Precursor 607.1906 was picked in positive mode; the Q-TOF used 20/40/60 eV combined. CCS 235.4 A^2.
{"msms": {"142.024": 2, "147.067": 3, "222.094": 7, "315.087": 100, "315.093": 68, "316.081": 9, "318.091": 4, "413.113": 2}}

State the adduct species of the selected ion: [2M+Na]+. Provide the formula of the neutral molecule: C13H16N4O2S. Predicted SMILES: CNC(=O)c1sc(-c2c(C)c(C)nn(C)c2=O)nc1C. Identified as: N,4-dimethyl-2-(2,5,6-trimethyl-3-oxo-2,3-dihydropyridazin-4-yl)-1,3-thiazole-5-carboxamide.
